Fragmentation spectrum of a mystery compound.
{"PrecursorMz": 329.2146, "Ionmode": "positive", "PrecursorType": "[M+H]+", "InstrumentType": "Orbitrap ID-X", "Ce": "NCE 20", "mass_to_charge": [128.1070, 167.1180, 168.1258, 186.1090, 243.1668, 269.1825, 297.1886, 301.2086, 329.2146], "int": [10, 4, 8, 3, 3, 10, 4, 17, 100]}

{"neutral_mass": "328.2075", "precursor_ion": "C16H27F2N4O+", "fragments": "297.1886 C15H23F2N4+; 128.1070 C7H14NO+", "neutral_losses": "CH4O (methanol) to 297.1886", "formula": "C16H26F2N4O", "rdbe": "5", "groups": "methoxy, tertiary amine, piperidine", "smiles": "c1c(CN2CCC(OC)CC2)nnn1CCC1CCCC1(F)F"}
